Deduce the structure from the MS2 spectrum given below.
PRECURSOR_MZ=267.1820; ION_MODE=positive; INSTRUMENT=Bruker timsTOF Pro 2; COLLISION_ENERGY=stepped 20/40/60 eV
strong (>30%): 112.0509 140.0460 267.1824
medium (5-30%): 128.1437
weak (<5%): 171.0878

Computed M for [M+H]+: 267.1820 - 1.0073 = 266.1747
A 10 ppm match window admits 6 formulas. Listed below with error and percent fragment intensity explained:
C13H22N4O2 +1.7 ppm, 100%
C10H23FN4O3 -2.6 ppm, 12%
C11H27N2O3P -4.5 ppm, 12%
C8H23ClN8 +4.9 ppm, 14%
C12H27ClN2O2 -5.2 ppm, 12%
Preferred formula C13H22N4O2 -- +1.7 ppm, RDBE 5, strongest fragment support.
Key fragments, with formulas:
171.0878 C6H11N4O2+, loss of C7H12
140.0460 C5H6N3O2+, loss of C8H17N
128.1437 C8H18N+, loss of C5H5N3O2
112.0509 C4H6N3O+, loss of C9H17NO
Putative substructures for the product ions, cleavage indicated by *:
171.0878 *N(C)C(=O)Cn1cnn(C)c1=O
140.0460 *C(=O)Cn1cnn(C)c1=O
128.1437 *N(C)CC1CCCCC1
112.0509 *Cn1cnn(C)c1=O
Taken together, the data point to CN(CC1CCCCC1)C(=O)Cn1cnn(C)c1=O (C13H22N4O2).
